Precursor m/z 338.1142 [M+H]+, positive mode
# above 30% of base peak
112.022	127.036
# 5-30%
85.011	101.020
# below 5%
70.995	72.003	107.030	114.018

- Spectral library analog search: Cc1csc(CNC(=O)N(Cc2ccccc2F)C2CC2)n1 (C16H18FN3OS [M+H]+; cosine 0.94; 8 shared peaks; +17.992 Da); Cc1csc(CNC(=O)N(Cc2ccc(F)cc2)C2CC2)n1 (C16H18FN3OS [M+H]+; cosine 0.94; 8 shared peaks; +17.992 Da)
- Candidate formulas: C19H11N7 (-2.0 ppm), C14H22F2NO2PS (-2.3 ppm), C16H17F2N3OS (+2.6 ppm), C15H19N3O4S (-8.0 ppm), C15H25ClFNS2 (-9.4 ppm); 70 CHNOPSFCl formulas within 10 ppm
- Deduce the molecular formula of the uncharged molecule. C16H17F2N3OS
- Canonical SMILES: Cc1cnc(CNC(=O)N(Cc2ccc(F)cc2F)C2CC2)s1
- Best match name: 1-cyclopropyl-1-[(2,4-difluorophenyl)methyl]-3-[(5-methyl-1,3-thiazol-2-yl)methyl]urea
- MS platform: Bruker timsTOF Pro 2
- Collision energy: 60 eV
- Collision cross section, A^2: 175.6
